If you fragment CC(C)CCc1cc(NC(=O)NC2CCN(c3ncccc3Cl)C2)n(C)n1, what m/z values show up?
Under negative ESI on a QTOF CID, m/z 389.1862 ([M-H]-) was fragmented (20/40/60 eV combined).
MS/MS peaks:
94.041 (39) <C4H4N3->
151.112 (407)
164.119 (72) <C9H14N3->
166.135 (999) <C9H16N3->
389.188 (273) <C19H26ClN6O->
Ion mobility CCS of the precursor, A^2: 211.0
